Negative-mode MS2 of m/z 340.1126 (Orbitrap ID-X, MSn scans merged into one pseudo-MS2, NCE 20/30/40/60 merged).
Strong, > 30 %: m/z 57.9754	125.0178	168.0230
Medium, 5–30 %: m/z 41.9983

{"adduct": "[M-H]-", "formula": "C18H19N3O2S", "fragments": "168.0230 C6H6N3OS-; 125.0178 C5H5N2S-; 57.9754 CNS-", "groups": "amide, benzene ring", "smiles": "CCOc1ccc2ccccc2c1C1NC(=S)NC(C)=C1C(N)=O"}
